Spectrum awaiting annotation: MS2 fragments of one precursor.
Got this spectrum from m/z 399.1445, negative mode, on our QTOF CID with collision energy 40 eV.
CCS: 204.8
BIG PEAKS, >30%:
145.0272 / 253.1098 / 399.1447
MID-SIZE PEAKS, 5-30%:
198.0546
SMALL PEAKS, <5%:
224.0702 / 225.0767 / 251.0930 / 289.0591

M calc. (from [M-H]-): 399.1445 + 1.0073 = 400.1518 Da
Of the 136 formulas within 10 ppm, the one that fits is C21H19F3N4O (+1.7 ppm, RDBE 13).
Going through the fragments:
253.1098 C14H13N4O-, loss of C7H5F3
145.0272 C7H4F3-, loss of C14H14N4O
Parts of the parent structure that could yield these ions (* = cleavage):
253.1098 *C(=O)Nc1ccc(-c2nnc3n2CCCCC3)cc1
145.0272 *c1ccc(C(F)(F)F)cc1
The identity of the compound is O=C(Nc1ccc(-c2nnc3n2CCCCC3)cc1)c1ccc(C(F)(F)F)cc1, formula C21H19F3N4O.
